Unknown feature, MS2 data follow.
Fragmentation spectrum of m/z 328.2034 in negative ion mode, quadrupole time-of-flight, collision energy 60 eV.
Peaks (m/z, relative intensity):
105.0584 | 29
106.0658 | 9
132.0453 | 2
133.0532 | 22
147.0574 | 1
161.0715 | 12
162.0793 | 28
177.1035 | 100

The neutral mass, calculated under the [M-H]- assumption, is 328.2034 + 1.0073 = 329.2107 Da.
Of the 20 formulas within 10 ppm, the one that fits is C19H27N3O2 (+1.1 ppm, RDBE 8).
Observed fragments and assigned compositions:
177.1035 C10H13N2O-, loss of C9H13NO
162.0793 C9H10N2O-, loss of C10H16NO
161.0715 C9H9N2O-, loss of C10H17NO
133.0532 C8H7NO-, loss of C11H19N2O
105.0584 C7H7N-, loss of C12H19N2O2
Candidate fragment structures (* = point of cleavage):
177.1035 *Nc1ccc(C(=O)N(C)C)c(C)c1
105.0584 *Nc1ccc(*)c(C)c1
So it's Cc1cc(NC(=O)C2CC3CCCCC3N2)ccc1C(=O)N(C)C, which fits C19H27N3O2.
